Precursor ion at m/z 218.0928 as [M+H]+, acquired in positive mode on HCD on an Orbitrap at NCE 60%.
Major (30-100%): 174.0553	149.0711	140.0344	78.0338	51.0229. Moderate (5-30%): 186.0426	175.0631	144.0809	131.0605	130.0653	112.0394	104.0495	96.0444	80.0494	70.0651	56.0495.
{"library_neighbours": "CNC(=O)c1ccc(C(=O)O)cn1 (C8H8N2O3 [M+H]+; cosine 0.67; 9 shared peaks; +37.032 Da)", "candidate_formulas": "C11H11N3O2 (+1.8 ppm), C6H14F3N3S (-2.4 ppm), C8H12FN3O3 (-3.4 ppm), C8H15ClF3N (+4.7 ppm)", "formula": "C11H11N3O2", "smiles": "Cc1cc(C)n(-c2ccc(C(=O)O)cn2)n1"}
